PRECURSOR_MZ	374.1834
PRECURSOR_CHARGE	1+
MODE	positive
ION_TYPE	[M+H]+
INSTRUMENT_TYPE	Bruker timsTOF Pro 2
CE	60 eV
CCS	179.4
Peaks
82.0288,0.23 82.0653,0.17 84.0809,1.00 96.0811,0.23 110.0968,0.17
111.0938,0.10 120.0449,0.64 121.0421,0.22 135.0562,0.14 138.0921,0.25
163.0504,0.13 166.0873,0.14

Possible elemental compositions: C18H23N5O4 (+3.0 ppm), C12H25F2N5O6 (-3.1 ppm), C14H25FN7O2P (-8.1 ppm), C15H25ClFN7O (-8.6 ppm), C16H28F4NO2P (-8.7 ppm); 64 CHNOPSFCl formulas within 10 ppm. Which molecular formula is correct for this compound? C18H23N5O4. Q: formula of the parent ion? C18H24N5O4+. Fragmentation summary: 138.0921 C8H12NO+, 120.0449 C7H6NO+, 96.0811 C6H10N+, 84.0809 C5H10N+, 82.0288 C4H4NO+. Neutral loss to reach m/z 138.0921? C10H12N4O3. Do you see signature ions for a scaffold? 84.0809 = tetrahydropyridinium (piperidine type). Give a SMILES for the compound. O=C(CCc1nc(-c2ccco2)no1)N1CCCC(N2CCNCC2=O)C1.
